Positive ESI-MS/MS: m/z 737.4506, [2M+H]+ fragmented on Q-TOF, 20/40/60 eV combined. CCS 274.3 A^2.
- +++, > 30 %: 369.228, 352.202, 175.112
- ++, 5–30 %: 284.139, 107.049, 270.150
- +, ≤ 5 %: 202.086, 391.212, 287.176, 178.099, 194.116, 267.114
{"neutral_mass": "368.2212", "formula": "C21H28N4O2", "fragments": "369.228 C21H29N4O2+, 352.202 C21H26N3O2+, 175.112 C12H15O+", "rdbe": "10", "smiles": "Cn1cc(C2NC(=O)CCC2NCc2cccc(OC3CCCC3)c2)cn1"}
